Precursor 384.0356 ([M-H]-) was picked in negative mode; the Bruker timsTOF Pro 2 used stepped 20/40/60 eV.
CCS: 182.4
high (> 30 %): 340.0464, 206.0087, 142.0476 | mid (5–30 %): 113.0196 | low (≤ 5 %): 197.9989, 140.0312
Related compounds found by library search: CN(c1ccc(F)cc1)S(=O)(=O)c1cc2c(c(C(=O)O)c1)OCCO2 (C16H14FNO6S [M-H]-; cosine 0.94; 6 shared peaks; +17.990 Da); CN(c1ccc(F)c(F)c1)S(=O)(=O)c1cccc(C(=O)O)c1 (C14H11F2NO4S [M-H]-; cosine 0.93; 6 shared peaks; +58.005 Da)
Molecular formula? C16H13F2NO6S
Substructures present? carboxylic acid; aniline nitrogen; sulfonamide; benzene ring; aryl fluoride
Any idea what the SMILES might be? CN(c1ccc(F)c(F)c1)S(=O)(=O)c1cc2c(c(C(=O)O)c1)OCCO2
